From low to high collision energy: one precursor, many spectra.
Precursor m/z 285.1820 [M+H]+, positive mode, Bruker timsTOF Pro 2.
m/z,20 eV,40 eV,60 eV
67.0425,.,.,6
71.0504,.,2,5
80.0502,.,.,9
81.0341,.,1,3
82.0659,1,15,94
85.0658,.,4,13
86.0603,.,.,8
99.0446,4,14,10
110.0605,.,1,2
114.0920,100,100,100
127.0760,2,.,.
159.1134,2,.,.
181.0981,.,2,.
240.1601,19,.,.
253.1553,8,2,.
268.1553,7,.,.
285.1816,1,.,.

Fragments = 240.1601 C13H22NO3+; 114.0920 C6H12NO+; 99.0446 C5H7O2+; 85.0658 C5H9O+; 82.0659 C5H8N+
Formula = C14H24N2O4
Smiles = CCOC1CC(C(=O)N2CCCC2(COC)C(N)=O)C1
